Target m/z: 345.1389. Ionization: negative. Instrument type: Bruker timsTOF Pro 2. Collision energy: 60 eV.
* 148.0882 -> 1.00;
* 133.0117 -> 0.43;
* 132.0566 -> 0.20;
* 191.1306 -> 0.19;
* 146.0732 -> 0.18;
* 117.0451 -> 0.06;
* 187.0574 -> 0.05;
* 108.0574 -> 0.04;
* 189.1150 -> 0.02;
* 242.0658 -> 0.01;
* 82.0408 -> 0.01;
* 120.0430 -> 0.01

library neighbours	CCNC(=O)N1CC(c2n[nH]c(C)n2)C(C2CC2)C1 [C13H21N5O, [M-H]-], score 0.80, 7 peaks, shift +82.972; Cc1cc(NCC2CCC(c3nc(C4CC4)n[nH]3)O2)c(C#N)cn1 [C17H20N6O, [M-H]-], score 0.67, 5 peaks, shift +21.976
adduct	[M-H]-
formula	C17H22N4O2S
fragments	191.1306 C10H15N4-; 148.0882 C8H10N3-; 146.0732 C8H8N3-; 132.0566 C7H6N3-; 117.0451 C7H5N2-
smiles	[nH]1nc(C)nc1C1CN(S(=O)(=O)Cc2ccccc2)CC1C1CC1
